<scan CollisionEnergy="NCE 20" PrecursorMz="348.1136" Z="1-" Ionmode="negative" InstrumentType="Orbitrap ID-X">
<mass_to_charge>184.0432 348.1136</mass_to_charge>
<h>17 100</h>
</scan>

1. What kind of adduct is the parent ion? [M-H]-
2. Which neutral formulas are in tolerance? C15H19N5O3S (0.0 ppm), C11H22ClF2N3O5 (-2.1 ppm), C12H17F6N3O2 (-4.6 ppm); 41 CHNOPSFCl formulas within 5 ppm
3. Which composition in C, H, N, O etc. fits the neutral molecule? C15H19N5O3S
4. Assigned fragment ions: 184.0432 C8H10NO2S-
5. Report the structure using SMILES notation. c1cc(S(=O)(=O)NCc2nnc3n2CCN(C)C3=O)c(C)cc1C
